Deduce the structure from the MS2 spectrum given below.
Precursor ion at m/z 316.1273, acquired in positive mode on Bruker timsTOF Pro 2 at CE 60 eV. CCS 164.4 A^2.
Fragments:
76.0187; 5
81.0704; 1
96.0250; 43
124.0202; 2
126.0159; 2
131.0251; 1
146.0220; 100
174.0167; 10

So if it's [M+H]+, the molecule itself is 316.1273 - 1.0073 = 315.1200 Da.
formula_candidates=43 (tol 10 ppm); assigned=C14H16F3N3O2; error=+1.8 ppm; rdbe=7
Assigned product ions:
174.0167 C7H3F3NO+, loss of C7H14N2O
146.0220 C6H3F3N+, loss of C8H14N2O2
76.0187 C5H2N+, loss of C9H15F3N2O2
Substructures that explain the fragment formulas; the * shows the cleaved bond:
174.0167 *C(=O)c1cccnc1C(F)(F)F
146.0220 *c1cccnc1C(F)(F)F
76.0187 *c1cccnc1*
Confirmed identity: N-(3-carbamoylcyclohexyl)-2-(trifluoromethyl)pyridine-3-carboxamide, C14H16F3N3O2, NC(=O)C1CCCC(NC(=O)c2cccnc2C(F)(F)F)C1
